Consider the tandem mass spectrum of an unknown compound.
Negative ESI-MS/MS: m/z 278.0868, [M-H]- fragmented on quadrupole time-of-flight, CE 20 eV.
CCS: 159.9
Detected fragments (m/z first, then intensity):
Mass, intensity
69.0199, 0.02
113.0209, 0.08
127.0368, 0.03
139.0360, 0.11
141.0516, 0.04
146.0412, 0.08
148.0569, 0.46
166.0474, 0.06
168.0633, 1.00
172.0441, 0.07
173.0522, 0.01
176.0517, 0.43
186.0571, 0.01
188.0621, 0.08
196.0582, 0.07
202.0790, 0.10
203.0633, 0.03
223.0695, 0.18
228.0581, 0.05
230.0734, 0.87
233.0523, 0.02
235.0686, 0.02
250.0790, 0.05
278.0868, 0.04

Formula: C12H11F2N5O
Groups: amide; benzene ring; aryl fluoride
Smiles: n1(CC(=O)N2CCc3c(F)ccc(F)c3C2)cnnn1
Name: 1-(5,8-difluoro-1,2,3,4-tetrahydroisoquinolin-2-yl)-2-(1H-1,2,3,4-tetrazol-1-yl)ethan-1-one
